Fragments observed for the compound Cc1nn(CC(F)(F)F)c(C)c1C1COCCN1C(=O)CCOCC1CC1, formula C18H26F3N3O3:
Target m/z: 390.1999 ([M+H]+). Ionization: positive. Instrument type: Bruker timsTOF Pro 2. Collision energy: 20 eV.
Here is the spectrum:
intense (> 30 %) at m/z 116.071,170.118,212.129,390.200.
moderate (5–30 %) at m/z 86.060,98.060,158.082,221.090,275.137,336.153.
faint (≤ 5 %) at m/z 140.071,140.107,142.086,264.131,318.144.
CCS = 186.6
